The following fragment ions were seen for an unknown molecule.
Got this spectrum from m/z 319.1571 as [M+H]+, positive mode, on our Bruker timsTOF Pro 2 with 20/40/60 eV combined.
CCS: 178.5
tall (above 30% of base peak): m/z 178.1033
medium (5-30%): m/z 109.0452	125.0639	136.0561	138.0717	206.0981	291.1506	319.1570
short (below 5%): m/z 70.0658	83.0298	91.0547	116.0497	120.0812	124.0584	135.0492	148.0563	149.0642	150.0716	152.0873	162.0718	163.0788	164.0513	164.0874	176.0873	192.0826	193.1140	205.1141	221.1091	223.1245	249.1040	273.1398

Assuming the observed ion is [M+H]+, M is 319.1571 - 1.0073 = 318.1498 Da.
Of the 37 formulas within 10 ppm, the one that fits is C16H19FN4O2 (+1.9 ppm, RDBE 9).
The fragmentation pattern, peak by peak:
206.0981 C12H13FNO+, loss of C4H7N3O
178.1033 C11H13FN+, loss of C5H7N3O2
138.0717 C8H9FN+, loss of C8H11N3O2
136.0561 C8H7FN+, loss of C8H13N3O2
109.0452 C7H6F+, loss of C9H14N4O2; fluorobenzyl
Fragment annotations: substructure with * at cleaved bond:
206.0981 *C1CCCN(c2cc(C)ccc2F)C1=O
138.0717 *CN(*)c1cc(C)ccc1F
136.0561 *CN(*)c1cc(C)ccc1F
109.0452 *c1cc(C)ccc1F
Best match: Cc1ccc(F)c(N2CCCC(n3cc(CCO)nn3)C2=O)c1 [C16H19FN4O2]
